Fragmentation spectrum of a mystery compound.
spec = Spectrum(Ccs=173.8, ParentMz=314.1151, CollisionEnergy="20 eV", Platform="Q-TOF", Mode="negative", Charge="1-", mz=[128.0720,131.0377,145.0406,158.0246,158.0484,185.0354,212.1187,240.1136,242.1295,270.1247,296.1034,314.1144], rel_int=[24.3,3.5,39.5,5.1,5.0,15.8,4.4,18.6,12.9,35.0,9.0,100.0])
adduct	[M-H]-
formula	C16H17N3O4
smiles	O=C(O)C1CCCCN1C(=O)Cn1ncc(=O)c2ccccc21
